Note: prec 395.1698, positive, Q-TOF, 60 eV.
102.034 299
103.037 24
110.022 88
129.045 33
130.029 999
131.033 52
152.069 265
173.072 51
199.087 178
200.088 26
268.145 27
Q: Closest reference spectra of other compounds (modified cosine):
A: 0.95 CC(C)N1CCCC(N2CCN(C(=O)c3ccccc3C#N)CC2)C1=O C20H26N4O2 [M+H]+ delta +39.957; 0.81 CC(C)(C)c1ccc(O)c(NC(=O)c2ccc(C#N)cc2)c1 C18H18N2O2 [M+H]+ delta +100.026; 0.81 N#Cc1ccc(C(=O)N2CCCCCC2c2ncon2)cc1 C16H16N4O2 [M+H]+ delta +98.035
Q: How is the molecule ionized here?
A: [M+H]+
Q: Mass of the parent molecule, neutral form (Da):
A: 394.1617
Q: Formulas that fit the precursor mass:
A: C19H21F3N4O2 (+2.2 ppm), C20H30Cl2F2O (-4.2 ppm), C14H30ClF2N2O4P (+6.5 ppm), C9H25F3N10S2 (-8.1 ppm), C20H27ClN2O4 (-8.7 ppm); 124 CHNOPSFCl formulas within 10 ppm
Q: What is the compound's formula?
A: C19H21F3N4O2
Q: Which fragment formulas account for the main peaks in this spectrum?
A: 199.087 C12H11N2O+; 152.069 C6H9F3N+; 130.029 C8H4NO+; 110.022 C3H3F3N+; 102.034 C7H4N+
Q: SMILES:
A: O=C(c1ccccc1C#N)N1CCN(C2CCCN(CC(F)(F)F)C2=O)CC1
Q: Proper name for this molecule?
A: 2-{4-[2-oxo-1-(2,2,2-trifluoroethyl)piperidin-3-yl]piperazine-1-carbonyl}benzonitrile
